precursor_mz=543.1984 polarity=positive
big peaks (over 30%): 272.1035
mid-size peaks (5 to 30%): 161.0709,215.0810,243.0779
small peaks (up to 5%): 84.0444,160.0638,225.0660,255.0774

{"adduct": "[2M+H]+", "neutral_mass": "271.0957", "formula": "C14H13N3O3", "fragments": "272.1035 C14H14N3O3+; 243.0779 C13H11N2O3+; 161.0709 C9H9N2O+", "groups": "amide; lactam; benzene ring", "name": "N-[4-(1,3-oxazol-5-yl)phenyl]-5-oxopyrrolidine-3-carboxamide", "smiles": "O=C1CC(C(=O)Nc2ccc(-c3cnco3)cc2)CN1", "instrument": "Bruker timsTOF Pro 2", "collision_energy": "stepped 20/40/60 eV", "ccs": "226.6"}
